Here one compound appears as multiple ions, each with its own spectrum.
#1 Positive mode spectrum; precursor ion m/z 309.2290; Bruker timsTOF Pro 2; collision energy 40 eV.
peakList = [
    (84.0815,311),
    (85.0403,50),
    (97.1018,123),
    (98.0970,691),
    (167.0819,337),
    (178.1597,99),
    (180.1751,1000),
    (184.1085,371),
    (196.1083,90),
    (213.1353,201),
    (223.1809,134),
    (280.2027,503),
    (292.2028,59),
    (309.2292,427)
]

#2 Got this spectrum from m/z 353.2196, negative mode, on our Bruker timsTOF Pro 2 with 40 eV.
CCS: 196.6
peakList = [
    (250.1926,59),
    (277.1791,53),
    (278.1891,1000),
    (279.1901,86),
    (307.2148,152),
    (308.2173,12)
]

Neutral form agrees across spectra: 308.2217 from 309.2290 as [M+H]+; 308.2214 from 353.2196 as [M+HCOO]-.
Q: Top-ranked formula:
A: C16H28N4O2
Q: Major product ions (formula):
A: from the [M+HCOO]- precursor, 307.2148 C16H27N4O2-, 278.1891 C15H24N3O2-, 250.1926 C14H24N3O-
Q: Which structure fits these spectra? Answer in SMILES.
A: O=C1NCC(C(=O)NC2CCN(CC3CCCCC3)CC2)N1
